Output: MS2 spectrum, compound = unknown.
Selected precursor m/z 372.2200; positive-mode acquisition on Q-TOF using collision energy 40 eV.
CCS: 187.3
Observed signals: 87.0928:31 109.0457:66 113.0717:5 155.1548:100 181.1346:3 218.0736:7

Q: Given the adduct [M+H]+, what is the neutral mass? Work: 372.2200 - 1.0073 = 371.2127 Da.
Taking C20H26FN5O from the 40 candidates at 10 ppm (+1.6 ppm error, RDBE 10).
Formulas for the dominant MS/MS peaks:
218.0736 C11H9FN3O+, loss of C9H18N2
155.1548 C9H19N2+, loss of C11H8FN3O
113.0717 C5H9N2O+, loss of C15H18FN3
109.0457 C7H6F+, loss of C13H21N5O; fluorobenzyl
87.0928 C4H11N2+, loss of C16H16FN3O
Substructure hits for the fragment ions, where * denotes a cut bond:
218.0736 *C(=O)Nc1ccnn1Cc1ccccc1F
155.1548 *N1CCN(C2CCCC2)CC1
113.0717 *C(=O)N1CCN(*)CC1
109.0457 *Cc1ccccc1F
It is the C20H26FN5O compound drawn as O=C(Nc1ccnn1Cc1ccccc1F)N1CCN(C2CCCC2)CC1.
